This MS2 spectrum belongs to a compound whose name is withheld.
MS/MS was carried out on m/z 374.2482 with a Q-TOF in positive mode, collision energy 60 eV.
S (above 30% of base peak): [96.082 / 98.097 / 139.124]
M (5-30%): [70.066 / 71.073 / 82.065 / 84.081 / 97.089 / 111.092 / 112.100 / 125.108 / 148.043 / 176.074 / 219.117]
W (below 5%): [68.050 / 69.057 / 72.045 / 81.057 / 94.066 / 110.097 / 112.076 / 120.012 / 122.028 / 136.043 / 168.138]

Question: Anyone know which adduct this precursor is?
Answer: [M+H]+
Question: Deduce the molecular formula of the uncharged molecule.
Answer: C18H35N3O3S
Question: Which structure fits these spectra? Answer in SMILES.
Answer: CCN(C1CCN(CCC(=O)NCC2CCCCC2)CC1)S(C)(=O)=O
